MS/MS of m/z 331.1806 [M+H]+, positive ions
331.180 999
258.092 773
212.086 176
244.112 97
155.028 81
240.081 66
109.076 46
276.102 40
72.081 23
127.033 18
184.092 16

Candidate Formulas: C14H26N4O3S (+2.3 ppm), C11H25ClF2N6O (-4.0 ppm), C15H19FN8 (+5.0 ppm), C14H23FN4O4 (+9.1 ppm), C11H22N8O4 (-9.3 ppm); 36 CHNOPSFCl formulas within 10 ppm
Formula: C14H26N4O3S
Fragments: 258.092 C10H16N3O3S+, 244.112 C10H18N3O2S+, 212.086 C9H14N3OS+
Groups: amide; sulfonamide; pyrazole
Smiles: CCCNC(=O)Cn1nc(C)c(S(=O)(=O)N(CC)CC)c1C
Instrument: Bruker timsTOF Pro 2
Collision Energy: 20 eV
Ccs: 180.8
